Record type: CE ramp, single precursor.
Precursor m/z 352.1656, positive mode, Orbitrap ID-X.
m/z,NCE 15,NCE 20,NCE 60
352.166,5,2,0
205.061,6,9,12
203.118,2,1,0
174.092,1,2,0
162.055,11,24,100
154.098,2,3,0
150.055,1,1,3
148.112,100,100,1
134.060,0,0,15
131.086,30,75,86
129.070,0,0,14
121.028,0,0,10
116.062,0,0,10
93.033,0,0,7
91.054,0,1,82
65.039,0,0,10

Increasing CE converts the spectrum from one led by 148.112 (C10H14N+) to one led by 162.055 (C9H8NO2+).
1. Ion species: [M+H]+
2. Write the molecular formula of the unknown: C20H21N3O3
3. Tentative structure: O=c1oc2ccc(CNC(=O)NCC3CC3c3ccccc3)cc2n1C
